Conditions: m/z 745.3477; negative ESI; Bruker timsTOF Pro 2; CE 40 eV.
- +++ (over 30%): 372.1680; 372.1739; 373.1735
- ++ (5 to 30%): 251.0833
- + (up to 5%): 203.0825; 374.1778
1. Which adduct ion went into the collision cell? [2M-H]-
2. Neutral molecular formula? C23H23N3O2
3. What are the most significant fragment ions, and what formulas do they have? 251.0833 C15H11N2O2-, 203.0825 C11H11N2O2-
4. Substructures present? amide; benzene ring; pyridine
5. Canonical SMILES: CCc1ccccc1NC(=O)CNC(=O)c1ccc(-c2ccccc2)nc1C
6. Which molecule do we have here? N-(2-ethylphenyl)-2-[(2-methyl-6-phenylpyridin-3-yl)formamido]acetamide
